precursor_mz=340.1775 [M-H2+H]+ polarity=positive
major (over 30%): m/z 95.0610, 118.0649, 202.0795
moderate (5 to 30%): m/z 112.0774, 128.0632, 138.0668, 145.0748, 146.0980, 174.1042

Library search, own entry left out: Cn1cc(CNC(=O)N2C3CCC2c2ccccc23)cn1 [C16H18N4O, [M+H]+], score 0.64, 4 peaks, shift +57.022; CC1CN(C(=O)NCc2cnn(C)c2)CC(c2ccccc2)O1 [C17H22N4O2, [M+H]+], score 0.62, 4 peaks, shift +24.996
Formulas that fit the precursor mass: C13H26F3N5S (-0.7 ppm), C18H23N5O2 (+2.0 ppm), C14H28FNO7 (+2.6 ppm), C15H29F2NO3S (+6.6 ppm), C11H28FN7S2 (+7.9 ppm); 33 CHNOPSFCl formulas within 10 ppm
Identify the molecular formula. C18H23N5O2
Predicted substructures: lactam; urea; benzene ring; pyrazole
Please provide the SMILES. CN(C(=O)NCCc1cn[nH]c1)C1CCCN(c2ccccc2)C1=O
MS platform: Bruker timsTOF Pro 2
Collision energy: 60 eV
Collision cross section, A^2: 179.8
